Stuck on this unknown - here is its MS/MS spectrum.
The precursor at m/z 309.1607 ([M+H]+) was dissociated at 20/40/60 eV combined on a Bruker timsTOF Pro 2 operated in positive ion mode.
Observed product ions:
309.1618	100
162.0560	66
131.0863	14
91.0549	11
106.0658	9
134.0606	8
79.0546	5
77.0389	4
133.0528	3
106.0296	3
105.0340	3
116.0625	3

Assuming [M+H]+, what neutral mass results? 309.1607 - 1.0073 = 308.1534 Da.
26 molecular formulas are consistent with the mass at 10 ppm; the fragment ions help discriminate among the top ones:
C16H21FN2O3 -0.6 ppm, 100%
C19H20N2O2 +3.1 ppm, 100%
C16H24N2O2S -7.9 ppm, 100%
Rather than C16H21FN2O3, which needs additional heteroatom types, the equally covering C19H20N2O2 is selected (+3.1 ppm, RDBE 11).
With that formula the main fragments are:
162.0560 C9H8NO2+, loss of C10H13N
134.0606 C8H8NO+, loss of C11H13NO
131.0863 C10H11+, loss of C9H10N2O2
106.0658 C7H8N+, loss of C12H13NO2
91.0549 C7H7+, loss of C12H14N2O2; benzyl/tropylium
79.0546 C6H7+, loss of C13H14N2O2
77.0389 C6H5+, loss of C13H16N2O2; phenyl
Possible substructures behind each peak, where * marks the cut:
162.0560 *C(=O)c1cccc2c1OCCN2
134.0606 *c1cccc2c1OCCN2
131.0863 *CCC(C*)c1ccccc1
91.0549 *C(*)c1ccccc1
Verdict: O=C(c1cccc2c1OCCN2)N1CCC(c2ccccc2)C1 (formula C19H20N2O2).
